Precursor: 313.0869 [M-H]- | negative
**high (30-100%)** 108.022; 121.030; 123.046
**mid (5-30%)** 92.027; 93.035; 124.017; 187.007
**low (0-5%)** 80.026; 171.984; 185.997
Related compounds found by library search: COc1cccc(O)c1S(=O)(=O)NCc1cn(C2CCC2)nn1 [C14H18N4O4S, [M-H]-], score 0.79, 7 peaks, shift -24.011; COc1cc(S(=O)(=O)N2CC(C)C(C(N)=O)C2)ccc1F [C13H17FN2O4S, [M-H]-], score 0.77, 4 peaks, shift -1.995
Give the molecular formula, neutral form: C13H18N2O5S
Sum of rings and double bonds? 6
Structure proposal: COc1cccc(O)c1S(=O)(=O)N1CC(NC2COC2)C1
Instrument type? Bruker timsTOF Pro 2
Collision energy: 40 eV
Collision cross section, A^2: 168.1
